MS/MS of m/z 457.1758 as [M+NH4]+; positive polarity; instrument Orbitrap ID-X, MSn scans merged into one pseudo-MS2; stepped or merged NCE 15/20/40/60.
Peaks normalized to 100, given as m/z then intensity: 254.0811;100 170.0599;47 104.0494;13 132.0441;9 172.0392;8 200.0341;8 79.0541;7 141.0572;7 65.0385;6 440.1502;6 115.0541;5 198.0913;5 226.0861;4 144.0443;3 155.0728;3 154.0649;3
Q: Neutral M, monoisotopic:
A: 439.1420
Q: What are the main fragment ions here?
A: 254.0811 C15H12NO3+; 170.0599 C11H8NO+; 104.0494 C7H6N+
Q: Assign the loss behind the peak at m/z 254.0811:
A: C12H13NO2
Q: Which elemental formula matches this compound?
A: C27H21NO5
Q: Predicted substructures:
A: ester; imide; ketone; benzene ring
Q: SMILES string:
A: O=C(OCC(=O)c1cccc2ccccc12)c1cccc(N2C(=O)C3CC=CCC3C2=O)c1
